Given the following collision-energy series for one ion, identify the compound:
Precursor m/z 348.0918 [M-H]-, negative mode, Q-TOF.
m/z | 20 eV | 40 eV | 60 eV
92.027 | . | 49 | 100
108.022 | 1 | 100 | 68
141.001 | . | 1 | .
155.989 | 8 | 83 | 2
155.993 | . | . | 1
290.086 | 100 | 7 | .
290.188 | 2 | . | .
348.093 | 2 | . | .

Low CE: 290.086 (C15H16NO3S-) most intense. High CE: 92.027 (C6H4O-) most intense.
fragments: 290.086 C15H16NO3S-; 155.989 C6H4O3S-; 92.027 C6H4O-
formula: C17H19NO5S
smiles: Cc1cc(C)cc(N(C)S(=O)(=O)c2ccc(OCC(=O)O)cc2)c1
